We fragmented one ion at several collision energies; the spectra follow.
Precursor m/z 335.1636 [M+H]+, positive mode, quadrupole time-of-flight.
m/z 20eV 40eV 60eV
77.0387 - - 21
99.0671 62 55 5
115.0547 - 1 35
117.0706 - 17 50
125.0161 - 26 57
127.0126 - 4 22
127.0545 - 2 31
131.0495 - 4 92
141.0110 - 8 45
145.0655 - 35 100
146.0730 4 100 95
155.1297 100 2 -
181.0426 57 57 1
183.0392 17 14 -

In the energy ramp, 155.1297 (C7H15N4+) starts as the base peak and 145.0655 (C10H9O+) ends as it.
{"fragments": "181.0426 C10H10ClO+, 155.1297 C7H15N4+, 145.0655 C10H9O+, 141.0110 C7H6ClO+, 131.0495 C9H7O+, 127.0545 C10H7+, 125.0161 C7H6Cl+, 117.0706 C9H9+", "formula": "C17H23ClN4O", "smiles": "CC(C)(C)n1cc(CNC2CCCOc3c(Cl)cccc32)nn1", "name": "N-[(1-tert-butyl-1H-1,2,3-triazol-4-yl)methyl]-9-chloro-2,3,4,5-tetrahydro-1-benzoxepin-5-amine"}
